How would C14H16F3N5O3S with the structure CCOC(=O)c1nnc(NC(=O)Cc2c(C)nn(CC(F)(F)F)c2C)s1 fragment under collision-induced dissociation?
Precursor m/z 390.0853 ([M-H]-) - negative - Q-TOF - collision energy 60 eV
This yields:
# strong, > 30 %
239.0754,259.0812
# medium, 5–30 %
110.0407,121.0773 [C7H9N2-],134.0495,136.0211,147.0568 [C8H7N2O-],189.0780,197.0529 [C9H7F2N2O-],217.0591 [C9H8F3N2O-]
# weak, ≤ 5 %
68.0011,107.0612 [C6H7N2-],149.0517 [C8H6FN2-],151.0694
